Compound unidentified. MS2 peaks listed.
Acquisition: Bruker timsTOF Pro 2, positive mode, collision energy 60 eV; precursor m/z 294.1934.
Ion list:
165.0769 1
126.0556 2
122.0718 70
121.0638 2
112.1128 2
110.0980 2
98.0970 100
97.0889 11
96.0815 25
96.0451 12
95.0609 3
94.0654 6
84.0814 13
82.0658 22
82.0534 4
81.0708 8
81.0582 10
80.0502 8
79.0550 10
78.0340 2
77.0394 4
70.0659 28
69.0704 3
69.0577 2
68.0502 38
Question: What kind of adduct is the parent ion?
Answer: [M+H]+
Question: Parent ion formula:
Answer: C14H24N5O2+
Question: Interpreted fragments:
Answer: 122.0718 C6H8N3+; 98.0970 C6H12N+; 68.0502 C4H6N+
Question: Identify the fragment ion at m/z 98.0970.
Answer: C6H12N+
Question: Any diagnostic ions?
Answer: 84.0814 = tetrahydropyridinium (piperidine type)
Question: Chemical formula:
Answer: C14H23N5O2
Question: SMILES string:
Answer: COC1(C)CCCN(C(=O)NCc2nc(C3CC3)n[nH]2)C1
Question: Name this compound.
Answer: N-[(3-cyclopropyl-1H-1,2,4-triazol-5-yl)methyl]-3-methoxy-3-methylpiperidine-1-carboxamide
